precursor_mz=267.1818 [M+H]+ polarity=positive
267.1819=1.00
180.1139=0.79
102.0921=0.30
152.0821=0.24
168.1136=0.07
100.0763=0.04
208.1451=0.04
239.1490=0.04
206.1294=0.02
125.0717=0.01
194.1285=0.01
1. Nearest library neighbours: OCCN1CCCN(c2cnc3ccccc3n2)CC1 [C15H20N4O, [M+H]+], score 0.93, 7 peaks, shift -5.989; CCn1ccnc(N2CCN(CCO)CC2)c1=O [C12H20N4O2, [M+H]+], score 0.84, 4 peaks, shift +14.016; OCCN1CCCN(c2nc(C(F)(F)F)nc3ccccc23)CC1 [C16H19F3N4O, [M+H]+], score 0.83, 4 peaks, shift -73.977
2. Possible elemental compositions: C13H22N4O2 (+0.9 ppm), C8H23ClN8 (+4.1 ppm), C12H27ClN2O2 (-5.9 ppm), C12H26O6 (+6.0 ppm); 6 CHNOPSFCl formulas within 10 ppm
3. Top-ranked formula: C13H22N4O2
4. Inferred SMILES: CCOc1cc(N2CCCN(CCO)CC2)ncn1
5. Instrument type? Bruker timsTOF Pro 2
6. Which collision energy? 20 eV
7. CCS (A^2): 161.4
